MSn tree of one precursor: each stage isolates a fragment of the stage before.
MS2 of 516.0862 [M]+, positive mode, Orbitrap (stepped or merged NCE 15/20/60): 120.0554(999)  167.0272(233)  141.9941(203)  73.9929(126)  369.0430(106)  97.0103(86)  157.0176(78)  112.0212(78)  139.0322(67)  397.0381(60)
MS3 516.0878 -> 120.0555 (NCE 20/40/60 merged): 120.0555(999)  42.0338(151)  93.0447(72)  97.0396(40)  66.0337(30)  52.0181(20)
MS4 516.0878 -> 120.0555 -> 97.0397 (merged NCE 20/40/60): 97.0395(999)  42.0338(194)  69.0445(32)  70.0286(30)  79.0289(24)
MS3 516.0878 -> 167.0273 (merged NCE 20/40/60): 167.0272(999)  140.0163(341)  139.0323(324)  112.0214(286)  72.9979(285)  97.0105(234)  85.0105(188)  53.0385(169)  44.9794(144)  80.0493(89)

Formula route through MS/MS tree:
C19H18N9O5S2+ -(C13H12N6O5S2)-> C6H6N3+
C19H18N9O5S2+ -(C12H11N7O4S)-> C7H7N2OS+
{"formula": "C19H18N9O5S2+", "class": "Lactams / Beta lactams", "name": "Cefozopran", "smiles": "CON=C(C(=O)NC1C(=O)N2C(C(=O)O)=C(C[n+]3ccn4ncccc43)CSC12)c1nsc(N)n1"}
